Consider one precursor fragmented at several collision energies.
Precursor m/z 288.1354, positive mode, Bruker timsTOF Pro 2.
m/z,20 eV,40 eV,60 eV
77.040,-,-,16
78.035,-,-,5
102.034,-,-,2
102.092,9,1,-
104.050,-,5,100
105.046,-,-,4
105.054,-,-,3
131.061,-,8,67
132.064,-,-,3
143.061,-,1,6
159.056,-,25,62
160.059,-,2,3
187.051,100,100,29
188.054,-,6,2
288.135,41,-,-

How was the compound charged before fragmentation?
[M+H]+
Formula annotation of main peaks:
187.051 C10H7N2O2+, 159.056 C9H7N2O+, 131.061 C8H7N2+
Which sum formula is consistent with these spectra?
C15H17N3O3
Can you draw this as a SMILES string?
COC1(C)CN(C(=O)c2cnc3nc(C)ccc3c2O)C1
